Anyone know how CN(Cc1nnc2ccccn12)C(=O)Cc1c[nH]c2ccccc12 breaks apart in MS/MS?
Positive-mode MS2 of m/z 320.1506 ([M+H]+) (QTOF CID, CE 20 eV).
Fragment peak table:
strong (>30%): 163.098 [C8H11N4+]
medium (5-30%): 120.056 [C6H6N3+] 132.056 [C7H6N3+] 320.152 [C18H18N5O+]
weak (<5%): 130.066 [C9H8N+] 261.113
Collision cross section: 166.2
